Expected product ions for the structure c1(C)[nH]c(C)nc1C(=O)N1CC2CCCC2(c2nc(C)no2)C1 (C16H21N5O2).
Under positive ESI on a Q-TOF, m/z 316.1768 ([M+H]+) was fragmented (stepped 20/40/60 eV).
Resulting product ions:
{"data": [
  {"mz": 82.029, "h": 6},
  {"mz": 95.061, "h": 6, "annotation": "C5H7N2+"},
  {"mz": 110.097, "h": 2, "annotation": "C7H12N+"},
  {"mz": 123.056, "h": 100, "annotation": "C6H7N2O+"},
  {"mz": 194.130, "h": 28, "annotation": "C10H16N3O+"},
  {"mz": 316.177, "h": 63, "annotation": "C16H22N5O2+"}
]}
CCS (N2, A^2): 174.2
